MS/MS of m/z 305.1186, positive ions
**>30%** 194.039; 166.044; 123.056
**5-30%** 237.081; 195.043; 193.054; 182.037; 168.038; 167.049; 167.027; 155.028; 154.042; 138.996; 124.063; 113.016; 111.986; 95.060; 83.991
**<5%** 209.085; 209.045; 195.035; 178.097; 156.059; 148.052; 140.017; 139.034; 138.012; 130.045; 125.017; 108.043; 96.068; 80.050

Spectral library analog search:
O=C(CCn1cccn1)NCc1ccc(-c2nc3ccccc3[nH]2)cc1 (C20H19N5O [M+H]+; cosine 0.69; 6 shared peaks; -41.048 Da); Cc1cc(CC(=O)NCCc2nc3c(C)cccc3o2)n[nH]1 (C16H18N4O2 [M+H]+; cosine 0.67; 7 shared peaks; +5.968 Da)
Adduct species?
[M+H]+
Which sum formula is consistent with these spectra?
C13H16N6OS
Functional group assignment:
secondary amine, pyrazole, pyrimidine
What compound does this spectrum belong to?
2-ethyl-7-({[2-(1H-pyrazol-1-yl)ethyl]amino}methyl)-5H-[1,3,4]thiadiazolo[3,2-a]pyrimidin-5-one
Candidate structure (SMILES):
CCc1nn2c(=O)cc(CNCCn3cccn3)nc2s1
Instrument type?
Bruker timsTOF Pro 2
Energy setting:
40 eV
Collision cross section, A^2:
176.1
